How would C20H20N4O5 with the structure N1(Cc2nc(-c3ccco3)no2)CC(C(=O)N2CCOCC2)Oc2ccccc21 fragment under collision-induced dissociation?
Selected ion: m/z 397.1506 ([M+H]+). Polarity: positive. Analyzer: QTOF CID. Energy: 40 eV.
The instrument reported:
INTENSE [>30%] at m/z 148.077 [C9H10NO+] 261.124 [C14H17N2O3+].
MODERATE [5-30%] at m/z 86.061 [C4H8NO+] 100.076 [C5H10NO+] 120.045 [C7H6NO+] 122.061 [C7H8NO+] 174.055 [C10H8NO2+].
FAINT [<5%] at m/z 88.076 [C4H10NO+] 94.029 [C5H4NO+] 134.060 [C8H8NO+] 140.071 [C7H10NO2+] 142.087 [C7H12NO2+].
CCS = 186.0
